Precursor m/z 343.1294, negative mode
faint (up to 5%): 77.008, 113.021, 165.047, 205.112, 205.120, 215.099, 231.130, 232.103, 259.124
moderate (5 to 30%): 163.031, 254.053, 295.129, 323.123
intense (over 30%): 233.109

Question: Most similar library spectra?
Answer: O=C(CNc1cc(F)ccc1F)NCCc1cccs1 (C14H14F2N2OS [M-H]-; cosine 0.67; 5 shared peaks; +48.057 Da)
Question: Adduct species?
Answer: [M-H]-
Question: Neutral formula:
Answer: C16H22F2N2O2S
Question: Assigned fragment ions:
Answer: 323.123 C16H20FN2O2S-; 295.129 C15H20FN2OS-; 254.053 C11H11FN2O2S-; 233.109 C13H14FN2O-; 113.021 C6H3F2-
Question: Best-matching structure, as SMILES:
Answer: CS(=O)CCNC(=O)N(Cc1cc(F)ccc1F)C1CCCC1
Question: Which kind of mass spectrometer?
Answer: Bruker timsTOF Pro 2
Question: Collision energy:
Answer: 20 eV
Question: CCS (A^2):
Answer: 181.5
